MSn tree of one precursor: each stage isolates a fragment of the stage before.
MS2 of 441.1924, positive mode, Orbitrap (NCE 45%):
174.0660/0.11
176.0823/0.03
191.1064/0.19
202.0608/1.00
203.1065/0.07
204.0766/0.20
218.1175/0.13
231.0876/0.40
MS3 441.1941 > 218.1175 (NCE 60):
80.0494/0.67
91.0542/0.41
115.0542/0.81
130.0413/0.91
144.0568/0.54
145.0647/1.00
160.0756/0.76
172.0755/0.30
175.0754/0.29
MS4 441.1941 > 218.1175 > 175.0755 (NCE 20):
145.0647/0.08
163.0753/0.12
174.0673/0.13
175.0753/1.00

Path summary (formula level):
C23H26FN4O4+ -(C10H10FN3O2)-> C13H16NO2+ -(C2H5N)-> C11H11O2+
{"adduct": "[M+H]+", "formula": "C23H25FN4O4", "smiles": "COc1cc(OC)cc(C2(F)CCN(C(=O)c3ccc(=O)n(-c4cnn(C)c4)c3)CC2)c1"}
